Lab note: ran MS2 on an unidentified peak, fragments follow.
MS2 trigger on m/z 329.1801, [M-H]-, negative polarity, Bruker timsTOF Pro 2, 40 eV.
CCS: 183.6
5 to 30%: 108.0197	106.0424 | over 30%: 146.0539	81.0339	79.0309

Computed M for [M-H]-: 329.1801 + 1.0073 = 330.1874
Of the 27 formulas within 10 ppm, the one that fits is C15H24F2N4O2 (+2.0 ppm, RDBE 5).
Can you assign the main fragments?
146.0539 C5H6F2N3-, loss of C10H17NO2
108.0197 C4H2N3O-, loss of C11H21F2NO
81.0339 C5H5O-, loss of C10H18F2N4O
Here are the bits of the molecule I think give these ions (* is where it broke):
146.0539 *Nc1cnn(CC(F)F)c1
108.0197 *C(=O)Nc1cnn(*)c1
Structure: COCCC1(CNC(=O)Nc2cnn(CC(F)F)c2)CCCC1 (C15H24F2N4O2).
